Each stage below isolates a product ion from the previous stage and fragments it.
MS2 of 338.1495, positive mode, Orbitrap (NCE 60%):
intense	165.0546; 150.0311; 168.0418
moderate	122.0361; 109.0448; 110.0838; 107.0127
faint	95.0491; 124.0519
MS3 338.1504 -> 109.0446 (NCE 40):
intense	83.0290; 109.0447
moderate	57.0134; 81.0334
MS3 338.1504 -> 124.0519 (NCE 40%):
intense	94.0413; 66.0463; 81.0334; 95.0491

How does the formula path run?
C19H20N3O3+ -(C12H12N3O)-> C7H8O2+
1. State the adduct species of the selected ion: [M+H]+
2. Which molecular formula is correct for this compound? C19H19N3O3
3. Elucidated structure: COc1cccc(OC)c1C(=O)Nc1cnn(-c2ccccc2)c1C
